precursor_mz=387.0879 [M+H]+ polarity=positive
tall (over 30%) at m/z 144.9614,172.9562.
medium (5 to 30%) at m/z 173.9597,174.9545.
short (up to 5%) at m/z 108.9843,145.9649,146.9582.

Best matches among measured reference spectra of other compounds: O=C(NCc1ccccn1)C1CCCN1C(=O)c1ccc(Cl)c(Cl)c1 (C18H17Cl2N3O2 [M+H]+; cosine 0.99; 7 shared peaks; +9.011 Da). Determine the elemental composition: C17H20Cl2N2O4. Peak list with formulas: 172.9562 C7H3Cl2O+, 144.9614 C6H3Cl2+. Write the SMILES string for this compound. CC(CCC(=O)O)NC(=O)C1CCCN1C(=O)c1cc(Cl)cc(Cl)c1. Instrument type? Bruker timsTOF Pro 2. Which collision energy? 60 eV. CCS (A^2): 192.6.
